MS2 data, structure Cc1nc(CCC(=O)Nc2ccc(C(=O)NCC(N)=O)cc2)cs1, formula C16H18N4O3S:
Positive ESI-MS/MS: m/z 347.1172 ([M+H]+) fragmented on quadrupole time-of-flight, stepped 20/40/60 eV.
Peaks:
85.0117 6
112.0224 26 C5H6NS+
120.0454 4 C7H6NO+
126.0380 31 C6H8NS+
154.0330 100 C7H8NOS+
273.0699 23 C14H13N2O2S+
330.0916 3 C16H16N3O3S+
347.1181 6 C16H19N4O3S+
Collision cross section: 194.7
